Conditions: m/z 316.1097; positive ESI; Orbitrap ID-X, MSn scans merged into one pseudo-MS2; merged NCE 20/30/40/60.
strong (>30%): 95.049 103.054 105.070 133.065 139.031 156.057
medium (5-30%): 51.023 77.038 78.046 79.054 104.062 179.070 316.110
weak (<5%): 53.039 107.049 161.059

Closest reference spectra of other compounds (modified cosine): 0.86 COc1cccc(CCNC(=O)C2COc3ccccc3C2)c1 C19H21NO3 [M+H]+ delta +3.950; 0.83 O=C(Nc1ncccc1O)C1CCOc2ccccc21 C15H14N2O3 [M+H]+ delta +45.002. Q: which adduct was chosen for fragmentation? [M+H]+. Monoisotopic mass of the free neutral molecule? 315.1026. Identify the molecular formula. C18H18ClNO2. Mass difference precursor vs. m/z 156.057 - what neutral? C10H8O2. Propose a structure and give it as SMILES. O=C(NCCc1cccc(Cl)c1)C1COc2ccccc2C1.
